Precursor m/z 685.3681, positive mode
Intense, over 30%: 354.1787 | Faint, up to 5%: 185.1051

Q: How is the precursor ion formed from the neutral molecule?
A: [2M+Na]+
Q: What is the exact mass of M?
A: 331.1896
Q: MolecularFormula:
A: C18H25N3O3
Q: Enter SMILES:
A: CN1CCN(C(=O)CN2CCCCC(O)C2=O)Cc2ccccc21
Q: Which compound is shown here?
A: 3-hydroxy-1-[2-(1-methyl-2,3,4,5-tetrahydro-1H-1,4-benzodiazepin-4-yl)-2-oxoethyl]azepan-2-one
Q: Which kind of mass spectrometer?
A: Bruker timsTOF Pro 2
Q: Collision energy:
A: 40 eV
Q: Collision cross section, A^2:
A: 253.3
